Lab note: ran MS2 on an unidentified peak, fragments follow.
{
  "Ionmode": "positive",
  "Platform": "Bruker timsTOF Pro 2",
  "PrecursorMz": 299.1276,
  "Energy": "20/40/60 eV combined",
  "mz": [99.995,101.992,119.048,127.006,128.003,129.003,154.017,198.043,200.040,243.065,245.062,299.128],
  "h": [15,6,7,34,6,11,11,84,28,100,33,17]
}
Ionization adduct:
[M+H]+
Provide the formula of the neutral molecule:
C13H19ClN4O2
Please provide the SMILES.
CC(C)(C)NC(=O)c1nc(N2CCOCC2)ncc1Cl
